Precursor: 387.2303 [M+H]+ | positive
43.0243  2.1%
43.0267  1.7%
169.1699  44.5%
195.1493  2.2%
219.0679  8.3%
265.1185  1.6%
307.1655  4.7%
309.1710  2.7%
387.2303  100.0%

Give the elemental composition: C20H27FN6O. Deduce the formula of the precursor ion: C20H28FN6O+. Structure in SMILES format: CN1CCC(C2CCN(C(=O)NCc3nc(-c4ccc(F)cc4)n[nH]3)C2)CC1. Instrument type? Orbitrap ID-X. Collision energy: 15% (normalized).
